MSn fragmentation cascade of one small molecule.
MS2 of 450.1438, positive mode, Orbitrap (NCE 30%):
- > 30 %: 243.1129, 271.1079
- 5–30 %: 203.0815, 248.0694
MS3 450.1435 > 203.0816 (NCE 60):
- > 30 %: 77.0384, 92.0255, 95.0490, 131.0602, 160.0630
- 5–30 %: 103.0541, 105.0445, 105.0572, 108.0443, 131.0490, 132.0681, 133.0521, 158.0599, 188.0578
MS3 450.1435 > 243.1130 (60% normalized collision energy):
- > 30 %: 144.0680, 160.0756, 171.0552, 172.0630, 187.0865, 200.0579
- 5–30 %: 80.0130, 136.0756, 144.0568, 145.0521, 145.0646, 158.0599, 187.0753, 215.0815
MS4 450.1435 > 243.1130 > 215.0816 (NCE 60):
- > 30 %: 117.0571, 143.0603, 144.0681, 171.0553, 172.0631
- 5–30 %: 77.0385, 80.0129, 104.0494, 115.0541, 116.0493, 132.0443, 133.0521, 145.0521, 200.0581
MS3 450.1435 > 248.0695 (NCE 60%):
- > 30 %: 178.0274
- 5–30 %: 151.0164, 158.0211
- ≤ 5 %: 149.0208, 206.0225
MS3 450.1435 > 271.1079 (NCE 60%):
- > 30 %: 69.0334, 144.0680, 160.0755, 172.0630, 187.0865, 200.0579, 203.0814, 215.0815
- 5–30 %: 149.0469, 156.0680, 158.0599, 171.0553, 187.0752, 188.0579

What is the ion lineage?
C22H20F4N3O3+ -(C11H9F4NO)-> C11H11N2O2+
C22H20F4N3O3+ -(C8H5F4NO)-> C14H15N2O2+ -(C2H4)-> C12H11N2O2+
C22H20F4N3O3+ -(C11H10N2O2)-> C11H10F4NO+
C22H20F4N3O3+ -(C7H5F4N)-> C15H15N2O3+
adduct: [M+H]+
formula: C22H19F4N3O3
smiles: c1cc(F)c(C(F)(F)F)cc1NC(=O)CCCn1nc(-c2ccc(OC)cc2)ccc1=O
